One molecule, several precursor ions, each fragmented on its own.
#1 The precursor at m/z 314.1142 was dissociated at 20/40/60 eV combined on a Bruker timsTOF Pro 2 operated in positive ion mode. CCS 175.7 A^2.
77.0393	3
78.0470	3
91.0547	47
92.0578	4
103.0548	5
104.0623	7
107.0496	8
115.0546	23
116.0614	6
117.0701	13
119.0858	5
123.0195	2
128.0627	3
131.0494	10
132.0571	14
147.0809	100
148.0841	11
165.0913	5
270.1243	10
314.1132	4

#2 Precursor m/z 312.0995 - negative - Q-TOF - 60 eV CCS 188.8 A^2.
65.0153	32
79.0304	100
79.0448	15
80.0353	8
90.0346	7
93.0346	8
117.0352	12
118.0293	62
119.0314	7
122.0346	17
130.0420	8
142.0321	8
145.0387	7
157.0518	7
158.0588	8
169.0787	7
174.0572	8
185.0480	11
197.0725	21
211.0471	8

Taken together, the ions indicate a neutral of 313.1069 from 314.1142 as [M+H]+; 313.1068 from 312.0995 as [M-H]-.
Q: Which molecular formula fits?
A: C16H15N3O4
Q: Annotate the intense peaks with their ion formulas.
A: from the [M+H]+ precursor, 147.0809 C10H11O+; 132.0571 C7H6N3+; 117.0701 C9H9+; 115.0546 C9H7+; 91.0547 C7H7+
Q: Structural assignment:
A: COc1ccc(C2(NC(=O)c3cnc(C(=O)O)cn3)CC2)cc1
